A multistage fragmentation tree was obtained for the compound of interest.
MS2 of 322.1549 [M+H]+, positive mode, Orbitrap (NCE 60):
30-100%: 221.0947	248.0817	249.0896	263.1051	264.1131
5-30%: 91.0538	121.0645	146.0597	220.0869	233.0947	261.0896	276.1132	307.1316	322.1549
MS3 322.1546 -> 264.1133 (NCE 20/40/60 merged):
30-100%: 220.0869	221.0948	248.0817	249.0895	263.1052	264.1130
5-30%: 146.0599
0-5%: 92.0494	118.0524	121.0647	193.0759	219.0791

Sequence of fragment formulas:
C19H20N3O2+ -(C3H6O)-> C16H14N3O+
1. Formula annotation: C19H19N3O2
2. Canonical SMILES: n12cc(-c3ccc(OC)cc3)n(CCCO)c1nc1ccccc12
